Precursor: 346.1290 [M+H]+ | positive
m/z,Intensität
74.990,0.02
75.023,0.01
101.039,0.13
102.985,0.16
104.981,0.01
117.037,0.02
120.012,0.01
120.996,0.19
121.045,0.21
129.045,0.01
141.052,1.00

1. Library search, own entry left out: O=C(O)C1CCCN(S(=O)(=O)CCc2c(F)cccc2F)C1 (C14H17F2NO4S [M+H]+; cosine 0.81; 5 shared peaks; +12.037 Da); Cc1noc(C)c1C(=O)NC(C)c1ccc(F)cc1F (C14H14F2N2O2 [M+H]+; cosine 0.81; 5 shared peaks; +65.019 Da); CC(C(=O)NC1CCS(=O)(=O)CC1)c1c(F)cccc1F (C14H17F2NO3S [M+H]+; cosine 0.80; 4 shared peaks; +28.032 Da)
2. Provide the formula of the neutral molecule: C16H21F2NO3S
3. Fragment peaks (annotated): 141.052 C8H7F2+, 121.045 C8H6F+, 120.996 C3H5O3S+, 102.985 C3H3O2S+, 101.039 C8H5+
4. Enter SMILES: CC(NC(=O)CCS(=O)(=O)C1CCCC1)c1ccc(F)cc1F
5. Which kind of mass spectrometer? Bruker timsTOF Pro 2
6. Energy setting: 40 eV
7. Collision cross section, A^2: 181.7
